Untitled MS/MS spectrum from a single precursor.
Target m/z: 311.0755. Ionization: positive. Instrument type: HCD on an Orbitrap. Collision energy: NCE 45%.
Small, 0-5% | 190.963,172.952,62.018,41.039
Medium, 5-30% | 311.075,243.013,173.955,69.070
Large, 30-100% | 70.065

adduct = [M+H]+
formula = C14H19BrN2O
smiles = Brc1cnccc1OC1CCN(C2CCCC2)C1
